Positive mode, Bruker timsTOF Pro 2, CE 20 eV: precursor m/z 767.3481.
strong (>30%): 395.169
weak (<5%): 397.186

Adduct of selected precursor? [2M+Na]+
Elemental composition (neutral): C19H24N4O4
Give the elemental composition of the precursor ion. C38H48N8NaO8+
Interpreted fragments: 395.169 C19H24N4NaO4+
